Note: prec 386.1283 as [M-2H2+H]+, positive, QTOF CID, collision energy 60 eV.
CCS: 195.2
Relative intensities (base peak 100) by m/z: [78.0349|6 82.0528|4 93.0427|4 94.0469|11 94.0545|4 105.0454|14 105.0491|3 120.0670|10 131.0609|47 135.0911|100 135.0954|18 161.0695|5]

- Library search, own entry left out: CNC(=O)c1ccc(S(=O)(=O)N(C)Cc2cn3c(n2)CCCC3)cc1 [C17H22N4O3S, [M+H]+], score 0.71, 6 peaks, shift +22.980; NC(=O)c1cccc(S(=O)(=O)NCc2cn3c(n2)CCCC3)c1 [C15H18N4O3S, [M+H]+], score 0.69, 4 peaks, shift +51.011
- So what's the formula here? C18H23N5O3S
- Count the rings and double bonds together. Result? 10
- Annotation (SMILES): CN(Cc1cn2c(n1)CCCC2)S(=O)(=O)c1ccc2c(c1)n(C)c(=O)n2C
